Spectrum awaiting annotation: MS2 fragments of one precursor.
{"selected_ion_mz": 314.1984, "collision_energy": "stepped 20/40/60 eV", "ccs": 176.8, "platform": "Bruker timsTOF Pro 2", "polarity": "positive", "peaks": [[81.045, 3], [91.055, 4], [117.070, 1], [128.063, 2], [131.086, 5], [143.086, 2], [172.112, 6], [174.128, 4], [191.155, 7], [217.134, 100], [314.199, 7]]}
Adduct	[M+H]+
Formula	C17H23N5O
Groups	tertiary amine; urea; benzene ring; pyrrolidine; pyrazole
Smiles	CN1CC(CNC(=O)NCc2cc[nH]n2)C(c2ccccc2)C1
